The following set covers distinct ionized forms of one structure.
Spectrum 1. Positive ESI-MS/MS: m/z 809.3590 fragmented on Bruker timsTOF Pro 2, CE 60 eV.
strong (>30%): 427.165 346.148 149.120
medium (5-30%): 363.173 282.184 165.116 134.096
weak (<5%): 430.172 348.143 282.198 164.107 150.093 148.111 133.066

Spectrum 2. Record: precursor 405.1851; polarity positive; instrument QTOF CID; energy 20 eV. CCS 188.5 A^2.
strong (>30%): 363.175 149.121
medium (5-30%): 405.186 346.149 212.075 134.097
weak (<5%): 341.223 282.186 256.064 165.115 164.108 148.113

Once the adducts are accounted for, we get 404.1759 from 809.3590 as [2M+H]+; 404.1778 from 405.1851 as [M+H]+.
Q: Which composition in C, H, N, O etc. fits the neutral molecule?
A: C21H28N2O4S
Q: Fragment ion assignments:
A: from the [M+H]+ precursor, 363.175 C19H27N2O3S+, 346.149 C19H24NO3S+, 212.075 C10H14NO2S+, 149.121 C10H15N+, 134.097 C9H12N+
Q: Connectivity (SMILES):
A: O=S(=O)(Nc1c(CC)cccc1CC)c1cc(CCNC(C)=O)ccc1OC
